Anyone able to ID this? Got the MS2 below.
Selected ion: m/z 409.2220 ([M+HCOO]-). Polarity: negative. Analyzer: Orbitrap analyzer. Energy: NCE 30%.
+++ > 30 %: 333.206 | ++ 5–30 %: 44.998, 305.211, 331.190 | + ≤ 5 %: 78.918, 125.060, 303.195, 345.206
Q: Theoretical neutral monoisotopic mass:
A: 364.2250
Q: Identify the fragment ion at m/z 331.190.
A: C20H27O4-
Q: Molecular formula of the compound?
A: C21H32O5
Q: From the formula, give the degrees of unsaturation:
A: 6
Q: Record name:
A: Tetrahydrocortisone
Q: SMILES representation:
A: C1(O)CCC2(C)C(CCC3C2C(=O)CC2(C)C3CCC2(O)C(=O)CO)C1
